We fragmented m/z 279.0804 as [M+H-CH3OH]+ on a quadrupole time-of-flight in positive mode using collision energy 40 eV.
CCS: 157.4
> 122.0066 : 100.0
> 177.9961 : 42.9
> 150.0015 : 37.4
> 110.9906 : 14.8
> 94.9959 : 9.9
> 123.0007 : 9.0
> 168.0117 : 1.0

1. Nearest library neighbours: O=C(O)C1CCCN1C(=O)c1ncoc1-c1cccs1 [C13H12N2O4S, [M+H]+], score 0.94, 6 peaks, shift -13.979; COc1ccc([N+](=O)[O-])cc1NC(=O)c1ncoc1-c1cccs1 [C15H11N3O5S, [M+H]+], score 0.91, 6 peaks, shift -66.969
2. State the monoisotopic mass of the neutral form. 310.0987
3. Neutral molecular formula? C14H18N2O4S
4. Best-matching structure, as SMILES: CCC(NC(=O)c1ncoc1-c1cccs1)C(OC)OC
